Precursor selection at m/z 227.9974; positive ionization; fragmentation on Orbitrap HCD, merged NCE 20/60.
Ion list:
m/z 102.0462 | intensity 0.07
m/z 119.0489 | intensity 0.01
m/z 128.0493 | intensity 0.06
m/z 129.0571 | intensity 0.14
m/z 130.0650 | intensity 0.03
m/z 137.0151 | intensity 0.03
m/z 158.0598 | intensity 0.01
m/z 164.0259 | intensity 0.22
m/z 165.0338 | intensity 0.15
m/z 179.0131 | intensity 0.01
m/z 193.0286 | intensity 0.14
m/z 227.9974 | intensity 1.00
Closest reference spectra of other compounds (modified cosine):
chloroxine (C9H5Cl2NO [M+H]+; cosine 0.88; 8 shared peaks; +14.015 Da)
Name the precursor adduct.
[M+H]+
Which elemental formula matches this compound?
C10H7Cl2NO
Identify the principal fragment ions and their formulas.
193.0286 C10H8ClNO+, 165.0338 C9H8ClN+, 164.0259 C9H7ClN+
Characteristic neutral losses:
Cl (a chlorine radical) to 193.0286
Class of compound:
Haloquinolines
Functional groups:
phenol, benzene ring, pyridine, aryl chloride
Name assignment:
Chlorquinaldol
Candidate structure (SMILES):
Clc1cc(Cl)c(O)c2nc(C)ccc12
